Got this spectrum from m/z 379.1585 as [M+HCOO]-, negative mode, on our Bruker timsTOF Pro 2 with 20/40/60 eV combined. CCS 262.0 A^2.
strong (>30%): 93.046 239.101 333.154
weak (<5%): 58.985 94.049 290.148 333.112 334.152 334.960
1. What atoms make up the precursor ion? C18H21F2N4O3-
2. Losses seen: CH2O2 (formic acid from the adduct) to 333.154
3. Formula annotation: C17H20F2N4O
4. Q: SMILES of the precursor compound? CC(NC(=O)N1CCC(c2ccc(F)c(F)c2)CC1)c1cn[nH]c1
